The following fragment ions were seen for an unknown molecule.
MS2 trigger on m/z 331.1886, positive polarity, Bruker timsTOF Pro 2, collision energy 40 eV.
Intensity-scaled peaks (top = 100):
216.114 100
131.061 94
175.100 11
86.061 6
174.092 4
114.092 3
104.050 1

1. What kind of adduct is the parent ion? [M+H]+
2. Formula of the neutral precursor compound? C16H22N6O2
3. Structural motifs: amide; tertiary amine; benzene ring; morpholine
4. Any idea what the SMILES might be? CN(CCN1CCOCC1)C(=O)Cc1ccc(-n2cnnn2)cc1
